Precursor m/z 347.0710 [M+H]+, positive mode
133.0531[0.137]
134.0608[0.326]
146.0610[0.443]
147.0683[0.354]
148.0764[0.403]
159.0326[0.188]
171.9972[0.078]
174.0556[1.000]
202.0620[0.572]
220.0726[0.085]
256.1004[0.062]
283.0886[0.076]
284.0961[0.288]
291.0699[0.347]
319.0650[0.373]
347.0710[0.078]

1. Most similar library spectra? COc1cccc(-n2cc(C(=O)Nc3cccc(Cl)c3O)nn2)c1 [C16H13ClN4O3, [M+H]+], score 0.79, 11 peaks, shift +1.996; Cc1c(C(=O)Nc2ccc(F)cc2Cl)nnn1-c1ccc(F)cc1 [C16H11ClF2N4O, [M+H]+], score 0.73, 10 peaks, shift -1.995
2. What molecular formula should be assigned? C16H12ClFN4O2
3. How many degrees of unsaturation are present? 12
4. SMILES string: c1c(OC)cccc1-n1cc(C(=O)Nc2cccc(F)c2Cl)nn1
5. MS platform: Bruker timsTOF Pro 2
6. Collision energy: 20 eV
7. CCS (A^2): 179.6
